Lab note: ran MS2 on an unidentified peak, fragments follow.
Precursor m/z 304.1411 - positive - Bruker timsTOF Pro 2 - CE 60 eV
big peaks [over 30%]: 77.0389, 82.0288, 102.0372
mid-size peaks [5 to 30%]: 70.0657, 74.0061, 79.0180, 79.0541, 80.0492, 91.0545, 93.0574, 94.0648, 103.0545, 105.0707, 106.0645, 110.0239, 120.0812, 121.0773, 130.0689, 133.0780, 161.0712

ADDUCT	[M+H]+
NEUTRAL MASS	303.1331
FRAGMENTS	161.0712 C9H9N2O+; 120.0812 C8H10N+; 110.0239 C5H4NO2+; 82.0288 C4H4NO+; 79.0180 C5H3O+
FORMULA	C14H17N5O3
RDBE	9
NAME	3-[1-(3-methyl-1,2-oxazole-5-carbonyl)piperidin-3-yl]-1H-pyrazole-5-carboxamide
SMILES	Cc1cc(C(=O)N2CCCC(c3cc(C(N)=O)[nH]n3)C2)on1
